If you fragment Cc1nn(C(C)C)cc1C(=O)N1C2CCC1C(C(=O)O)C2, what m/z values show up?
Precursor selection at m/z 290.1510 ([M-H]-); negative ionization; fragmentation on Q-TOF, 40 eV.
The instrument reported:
productMz:81.0444, int:4, id:C4H5N2-
productMz:123.0933, int:100, id:C7H11N2-
productMz:133.0424, int:5, id:C7H5N2O-
productMz:150.0674, int:3, id:C7H8N3O-
productMz:166.0992, int:9, id:C8H12N3O-
productMz:192.1116, int:19
productMz:204.1181, int:13
productMz:290.1512, int:19, id:C15H20N3O3-
CCS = 182.2
